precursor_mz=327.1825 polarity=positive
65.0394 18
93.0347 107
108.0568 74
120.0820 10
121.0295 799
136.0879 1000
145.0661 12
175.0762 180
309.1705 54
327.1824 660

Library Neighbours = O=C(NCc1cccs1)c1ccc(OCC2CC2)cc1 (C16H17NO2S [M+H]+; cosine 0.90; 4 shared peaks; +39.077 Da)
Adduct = [M+H]+
Neutral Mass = 326.1743
Formula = C18H22N4O2
Smiles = O=C(NCCc1nnc2n1CCC2)c1ccc(OCC2CC2)cc1
Instrument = Bruker timsTOF Pro 2
Collision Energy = stepped 20/40/60 eV
Ccs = 191.4
